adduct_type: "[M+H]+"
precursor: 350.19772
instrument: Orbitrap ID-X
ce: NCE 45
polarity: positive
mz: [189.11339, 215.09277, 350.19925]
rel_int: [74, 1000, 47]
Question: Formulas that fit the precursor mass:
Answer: C20H23N5O (+0.5 ppm), C14H28ClF4N3 (-1.0 ppm), C12H27N7O3S (+2.4 ppm), C19H27NO5 (+4.4 ppm); 15 CHNOPSFCl formulas within 5 ppm
Question: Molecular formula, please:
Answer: C20H23N5O
Question: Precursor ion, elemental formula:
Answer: C20H24N5O+
Question: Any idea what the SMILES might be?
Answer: Cn1nc(-c2cccnc2)cc1CNC(=O)NCCCc1ccccc1
